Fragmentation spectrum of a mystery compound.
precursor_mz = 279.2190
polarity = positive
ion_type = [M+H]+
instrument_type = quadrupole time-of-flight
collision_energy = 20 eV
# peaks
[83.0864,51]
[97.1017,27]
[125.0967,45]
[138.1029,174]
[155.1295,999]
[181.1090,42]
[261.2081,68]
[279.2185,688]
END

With [M+H]+ as the ion type, we get M = 279.2190 - 1.0073 = 278.2117.
My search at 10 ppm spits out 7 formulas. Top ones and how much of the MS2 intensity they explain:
C13H31N2O2P -2.1 ppm, 97%
C15H26N4O +3.8 ppm, 100%
C8H23FN10 +9.4 ppm, 83%
Fragment-based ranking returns C15H26N4O; error = +3.8 ppm, RDBE = 5.
Identify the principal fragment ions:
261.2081 C15H25N4+, loss of water (H2O)
155.1295 C7H15N4+, loss of C8H12O
138.1029 C7H12N3+, loss of C8H15NO
125.0967 C8H13O+, loss of C7H14N4
83.0864 C6H11+, loss of C9H16N4O
Rough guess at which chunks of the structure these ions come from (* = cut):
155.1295 *NCc1n[nH]c(C(C)(C)C)n1
138.1029 *Cc1n[nH]c(C(C)(C)C)n1
125.0967 *C(=O)CC(C)(C)C1CC1
83.0864 *C(C)(C)C1CC1
These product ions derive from CC(C)(C)c1nc(CNC(=O)CC(C)(C)C2CC2)n[nH]1, molecular formula C15H26N4O.
